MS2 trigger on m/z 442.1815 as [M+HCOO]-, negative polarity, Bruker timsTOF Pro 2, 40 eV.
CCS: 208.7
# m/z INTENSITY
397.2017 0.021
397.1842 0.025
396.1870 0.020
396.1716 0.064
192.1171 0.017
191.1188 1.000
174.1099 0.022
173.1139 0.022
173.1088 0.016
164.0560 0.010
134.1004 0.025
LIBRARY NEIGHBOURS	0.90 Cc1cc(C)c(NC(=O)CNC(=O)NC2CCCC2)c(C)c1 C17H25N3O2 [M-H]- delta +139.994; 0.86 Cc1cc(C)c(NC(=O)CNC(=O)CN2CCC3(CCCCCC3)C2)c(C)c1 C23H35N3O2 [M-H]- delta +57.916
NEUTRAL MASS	397.1824
FORMULA	C22H27N3O2S
FRAGMENTS	396.1716 C22H26N3O2S-; 191.1188 C11H15N2O-
SMILES	Cc1cc(C)c(NC(=O)CNC(=O)CN2CCCSc3ccccc32)c(C)c1
